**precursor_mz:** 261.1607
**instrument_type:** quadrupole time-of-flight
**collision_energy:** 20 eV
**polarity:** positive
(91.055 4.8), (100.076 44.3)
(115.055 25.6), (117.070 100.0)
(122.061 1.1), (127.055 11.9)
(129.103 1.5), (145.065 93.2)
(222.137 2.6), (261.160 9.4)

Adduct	[M+H]+
Formula	C15H20N2O2
Name	3-methyl-1-{[2-(prop-2-yn-1-yloxy)phenyl]methyl}-3-(propan-2-yl)urea
Smiles	C#CCOc1ccccc1CNC(=O)N(C)C(C)C
